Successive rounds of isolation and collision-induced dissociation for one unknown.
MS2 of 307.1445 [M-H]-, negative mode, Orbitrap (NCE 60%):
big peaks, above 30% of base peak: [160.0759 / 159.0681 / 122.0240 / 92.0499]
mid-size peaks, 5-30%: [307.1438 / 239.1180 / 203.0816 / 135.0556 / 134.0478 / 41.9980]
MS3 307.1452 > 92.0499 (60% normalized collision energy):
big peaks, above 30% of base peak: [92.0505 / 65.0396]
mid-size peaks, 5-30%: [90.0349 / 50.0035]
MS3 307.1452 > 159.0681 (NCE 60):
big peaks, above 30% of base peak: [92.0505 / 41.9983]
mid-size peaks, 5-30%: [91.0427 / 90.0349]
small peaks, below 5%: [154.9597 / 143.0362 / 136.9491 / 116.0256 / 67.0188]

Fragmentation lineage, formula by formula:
C19H19N2O2- -(C13H13NO2)-> C6H6N-
C19H19N2O2- -(C9H10NO)-> C10H9NO-
formula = C19H20N2O2
smiles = CC(NC(=O)c1ccc(NC(=O)C2CC2)cc1)c1ccccc1
